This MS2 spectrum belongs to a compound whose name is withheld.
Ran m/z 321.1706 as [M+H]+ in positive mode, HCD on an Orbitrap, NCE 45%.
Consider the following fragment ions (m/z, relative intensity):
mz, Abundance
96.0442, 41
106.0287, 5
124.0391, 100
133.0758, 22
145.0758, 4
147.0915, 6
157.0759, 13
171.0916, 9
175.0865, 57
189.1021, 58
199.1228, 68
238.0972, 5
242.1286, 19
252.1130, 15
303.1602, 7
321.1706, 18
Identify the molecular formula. C19H20N4O. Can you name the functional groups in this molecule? amide, benzene ring, pyridine, piperidine, imidazole. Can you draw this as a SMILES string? Cn1c(C2CCCCN2C(=O)c2ccccn2)nc2ccccc21. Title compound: [2-(1-methyl-1H-benzimidazol-2-yl)piperidin-1-yl](pyridin-2-yl)methanone.
